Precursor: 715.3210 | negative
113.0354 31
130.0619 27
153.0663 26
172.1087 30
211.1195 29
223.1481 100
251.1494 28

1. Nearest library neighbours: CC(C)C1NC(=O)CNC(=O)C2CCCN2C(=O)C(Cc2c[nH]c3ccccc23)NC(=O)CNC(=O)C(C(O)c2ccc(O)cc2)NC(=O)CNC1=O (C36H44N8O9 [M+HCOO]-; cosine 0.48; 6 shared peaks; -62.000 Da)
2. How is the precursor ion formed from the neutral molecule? [M-H]-
3. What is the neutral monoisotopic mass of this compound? 716.3282
4. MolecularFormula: C36H44N8O8
5. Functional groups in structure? lactam, phenol, benzene ring, indole, pyrrolidine
6. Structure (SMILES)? CC(C)C1NC(=O)CNC(=O)C2CCCN2C(=O)C(Cc2c[nH]c3ccccc23)NC(=O)CNC(=O)C(Cc2ccc(O)cc2)NC(=O)CNC1=O
7. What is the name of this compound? Cyclo(glycyltryptophylprolylglycylvalylglycyltyrosyl)
8. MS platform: Orbitrap ID-X
9. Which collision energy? NCE 60
